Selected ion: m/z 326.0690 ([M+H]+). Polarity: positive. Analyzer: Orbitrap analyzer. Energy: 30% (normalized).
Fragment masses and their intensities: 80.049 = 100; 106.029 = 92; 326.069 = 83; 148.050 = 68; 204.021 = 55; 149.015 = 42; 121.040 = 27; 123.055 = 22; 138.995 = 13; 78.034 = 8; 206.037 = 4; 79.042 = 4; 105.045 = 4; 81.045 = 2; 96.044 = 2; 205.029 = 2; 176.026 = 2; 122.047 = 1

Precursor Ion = C17H13ClN3O2+
Formula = C17H12ClN3O2
Rdbe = 13
Smiles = O=C(NN=Cc1ccc(-c2ccc(Cl)cc2)o1)c1cccnc1
